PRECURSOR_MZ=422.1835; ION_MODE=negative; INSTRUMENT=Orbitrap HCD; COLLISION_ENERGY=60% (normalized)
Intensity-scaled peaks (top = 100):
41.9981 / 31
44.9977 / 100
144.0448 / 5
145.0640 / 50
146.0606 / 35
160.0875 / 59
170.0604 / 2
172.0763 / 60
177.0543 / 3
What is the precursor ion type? [M+HCOO]-. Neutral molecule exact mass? 377.1852. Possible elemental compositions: C21H23N5O2 (+0.3 ppm), C13H24F5N5O2 (+0.7 ppm), C10H28FN7O5S (-1.0 ppm), C14H29F2NO8 (-2.2 ppm); 30 CHNOPSFCl formulas within 5 ppm. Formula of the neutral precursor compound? C21H23N5O2. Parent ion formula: C22H24N5O4-. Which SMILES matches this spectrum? c1c(C(=O)NC(C)c2ccc3c(c2)CCC(=O)N3)c(C)nc2c1c(C)nn2C.
